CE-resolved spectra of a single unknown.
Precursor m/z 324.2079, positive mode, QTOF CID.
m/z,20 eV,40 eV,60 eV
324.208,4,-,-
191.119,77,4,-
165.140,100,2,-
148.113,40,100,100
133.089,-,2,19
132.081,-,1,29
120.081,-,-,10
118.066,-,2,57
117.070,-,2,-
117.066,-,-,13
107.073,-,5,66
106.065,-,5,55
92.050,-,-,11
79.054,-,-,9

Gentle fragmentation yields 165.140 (C10H17N2+) as the main ion, while stronger fragmentation makes 148.113 (C10H14N+) the main ion.
Precursor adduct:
[M+H]+
Product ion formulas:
191.119 C11H15N2O+, 165.140 C10H17N2+, 148.113 C10H14N+, 133.089 C9H11N+, 132.081 C9H10N+, 120.081 C8H10N+, 118.066 C8H8N+, 107.073 C7H9N+
Based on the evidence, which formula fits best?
C20H25N3O
Structure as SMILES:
Cc1cccnc1C(NC(=O)NC1Cc2ccccc2C1)C(C)C
